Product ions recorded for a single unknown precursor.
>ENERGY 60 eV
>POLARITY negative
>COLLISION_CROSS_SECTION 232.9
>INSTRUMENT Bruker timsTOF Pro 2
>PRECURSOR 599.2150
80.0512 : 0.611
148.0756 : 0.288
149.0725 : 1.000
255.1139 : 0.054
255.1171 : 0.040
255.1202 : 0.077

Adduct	[2M-H]-
Formula	C16H16N2O4
Smiles	Cc1c[nH]cc1C(=O)N1CCOc2ccccc2C1C(=O)O
Name	4-(4-methyl-1H-pyrrole-3-carbonyl)-2,3,4,5-tetrahydro-1,4-benzoxazepine-5-carboxylic acid
